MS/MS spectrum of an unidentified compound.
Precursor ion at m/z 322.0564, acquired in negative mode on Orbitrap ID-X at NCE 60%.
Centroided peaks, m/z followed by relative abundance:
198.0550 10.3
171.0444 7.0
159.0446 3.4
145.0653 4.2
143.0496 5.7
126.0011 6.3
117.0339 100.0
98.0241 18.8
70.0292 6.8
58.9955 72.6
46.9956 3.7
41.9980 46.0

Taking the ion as [M-H]-, the neutral mass is 322.0564 + 1.0073 = 323.0637 Da.
Filtering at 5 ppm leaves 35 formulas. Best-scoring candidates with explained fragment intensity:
C8H14FN7O2S2 +0.7 ppm, 100%
C9H18N5O2PS2 -0.9 ppm, 100%
C15H17NO3S2 -4.1 ppm, 100%
Result: C15H17NO3S2 (-4.1 ppm, RDBE 8). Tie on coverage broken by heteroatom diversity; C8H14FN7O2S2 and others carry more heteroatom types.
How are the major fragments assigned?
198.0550 C12H8NO2-, loss of C3H8OS2
171.0444 C11H7O2-, loss of C4H9NOS2
117.0339 C8H5O-, loss of C7H11NO2S2
98.0241 C4H4NO2-, loss of C11H12OS2
70.0292 C3H4NO-, loss of C12H12O2S2
58.9955 C2H3S-, loss of C13H13NO3S
41.9980 CNO-, loss of C14H16O2S2; cyanate
Fragments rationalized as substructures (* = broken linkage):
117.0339 *c1cc2ccccc2o1
Answer: N-[(6-Hydroxy-1,4-dithiepan-6-yl)methyl]-1-benzofuran-2-carboxamide; C15H17NO3S2; C1(O)(CNC(=O)c2cc3ccccc3o2)CSCCSC1
